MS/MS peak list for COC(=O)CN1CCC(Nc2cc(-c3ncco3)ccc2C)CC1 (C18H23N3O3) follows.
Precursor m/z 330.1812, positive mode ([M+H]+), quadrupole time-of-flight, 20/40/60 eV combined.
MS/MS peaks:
| m/z | rel. int. | ion |
|---|---|---|
| 74.0603 | 4 | C3H8NO+ |
| 83.0729 | 3 | C5H9N+ |
| 96.0811 | 21 | C6H10N+ |
| 98.0969 | 4 | C6H12N+ |
| 102.0552 | 23 | C4H8NO2+ |
| 124.0762 | 3 | C7H10NO+ |
| 128.0709 | 4 | C6H10NO2+ |
| 128.1073 | 5 | C7H14NO+ |
| 156.1025 | 100 | C8H14NO2+ |
| 201.1030 | 5 | C12H13N2O+ |
| 227.1181 | 4 | C14H15N2O+ |
| 330.1815 | 29 | C18H24N3O3+ |
Collision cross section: 178.4
